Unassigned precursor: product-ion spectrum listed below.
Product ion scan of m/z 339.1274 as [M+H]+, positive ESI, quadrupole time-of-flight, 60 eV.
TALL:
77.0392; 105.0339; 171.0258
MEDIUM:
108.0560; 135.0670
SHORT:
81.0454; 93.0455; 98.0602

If [M+H]+ is correct, the neutral compound is 339.1274 - 1.0073 = 338.1201 Da.
Of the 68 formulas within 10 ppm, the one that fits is C15H16F2N4O3 (+3.2 ppm, RDBE 9).
Assigned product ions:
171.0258 C8H5F2O2+, loss of C7H12N4O
135.0670 C6H7N4+, loss of C9H10F2O3
108.0560 C5H6N3+, loss of C10H11F2NO3
105.0339 C7H5O+, loss of C8H12F2N4O2
Record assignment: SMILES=COC1CC(c2ncn[nH]2)N(Cc2ccc3c(c2)OC(F)(F)O3)C1; formula=C15H16F2N4O3
